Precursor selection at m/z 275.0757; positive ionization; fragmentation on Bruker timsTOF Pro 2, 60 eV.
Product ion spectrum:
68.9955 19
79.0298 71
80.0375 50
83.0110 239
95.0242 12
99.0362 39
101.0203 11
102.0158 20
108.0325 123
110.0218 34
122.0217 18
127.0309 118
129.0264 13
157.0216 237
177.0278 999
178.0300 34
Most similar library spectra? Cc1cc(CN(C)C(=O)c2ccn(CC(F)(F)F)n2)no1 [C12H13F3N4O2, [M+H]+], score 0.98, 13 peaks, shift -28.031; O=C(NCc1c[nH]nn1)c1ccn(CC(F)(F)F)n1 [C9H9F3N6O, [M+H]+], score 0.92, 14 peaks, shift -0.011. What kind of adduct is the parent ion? [M+H]+. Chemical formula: C10H9F3N4O2. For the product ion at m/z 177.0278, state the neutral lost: C4H6N2O. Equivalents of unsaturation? 7. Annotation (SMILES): O=C(NCc1ccon1)c1ccn(CC(F)(F)F)n1.
